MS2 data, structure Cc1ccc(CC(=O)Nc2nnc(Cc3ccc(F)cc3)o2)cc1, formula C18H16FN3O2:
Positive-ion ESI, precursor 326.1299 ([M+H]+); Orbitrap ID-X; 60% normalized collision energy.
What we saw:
m/z 98.034  5, 105.069  27, 109.044  100, 134.040  6, 177.046  8, 194.072  6.
